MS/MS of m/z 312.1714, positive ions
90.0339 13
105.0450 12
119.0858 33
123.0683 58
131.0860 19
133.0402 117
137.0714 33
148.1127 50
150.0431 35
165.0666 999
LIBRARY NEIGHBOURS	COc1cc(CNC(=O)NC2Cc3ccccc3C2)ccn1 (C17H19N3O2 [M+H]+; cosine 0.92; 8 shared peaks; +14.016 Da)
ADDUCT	[M+H]+
FORMULA	C18H21N3O2
FRAGMENTS	165.0666 C8H9N2O2+; 150.0431 C7H6N2O2+; 148.1127 C10H14N+; 133.0402 C7H5N2O+; 123.0683 C7H9NO+
SMILES	COc1cc(CNC(=O)N2CCc3cc(C)ccc3C2)ccn1
INSTRUMENT	Bruker timsTOF Pro 2
COLLISION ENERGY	40 eV
CCS	177.5
